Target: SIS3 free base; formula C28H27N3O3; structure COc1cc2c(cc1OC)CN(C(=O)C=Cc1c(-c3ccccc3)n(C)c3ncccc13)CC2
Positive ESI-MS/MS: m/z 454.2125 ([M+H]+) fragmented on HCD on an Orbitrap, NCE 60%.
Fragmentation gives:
192.102 : 35 [C11H14NO2+]
209.107 : 31 [C14H13N2+]
218.084 : 374 [C15H10N2+]
219.092 : 56 [C15H11N2+]
220.100 : 26 [C15H12N2+]
221.108 : 33 [C15H13N2+]
233.108 : 309 [C16H13N2+]
235.123 : 88 [C16H15N2+]
244.100 : 31 [C17H12N2+]
246.079 : 56 [C16H10N2O+]
260.095 : 21 [C17H12N2O+]
261.103 : 1000 [C17H13N2O+]
263.118 : 135 [C17H15N2O+]
